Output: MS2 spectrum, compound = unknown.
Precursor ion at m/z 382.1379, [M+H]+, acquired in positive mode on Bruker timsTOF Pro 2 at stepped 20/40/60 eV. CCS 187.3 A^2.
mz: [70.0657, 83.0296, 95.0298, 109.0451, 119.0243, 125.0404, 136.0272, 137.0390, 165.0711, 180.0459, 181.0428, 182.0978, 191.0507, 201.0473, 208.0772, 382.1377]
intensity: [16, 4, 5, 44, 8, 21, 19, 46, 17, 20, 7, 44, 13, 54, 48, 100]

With [M+H]+ as the ion type, we get M = 382.1379 - 1.0073 = 381.1306.
Accurate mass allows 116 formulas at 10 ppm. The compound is C18H18F3N3O3 (+1.6 ppm, 10 rings plus double bonds).
Sub-formulas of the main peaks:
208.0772 C11H11FNO2+, loss of C7H8F2N2O
201.0473 C8H7F2N2O2+, loss of C10H12FNO
182.0978 C10H13FNO+, loss of C8H6F2N2O2
180.0459 C9H7FNO2+, loss of C9H12F2N2O
165.0711 C10H10FO+, loss of C8H9F2N3O2
136.0272 C6H4N2O2+, loss of C12H15F3NO
109.0451 C7H6F+, loss of C11H13F2N3O3; fluorobenzyl
It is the C18H18F3N3O3 compound drawn as O=C(Nc1cccnc1OCC(F)F)N1CCC(Oc2cccc(F)c2)C1.
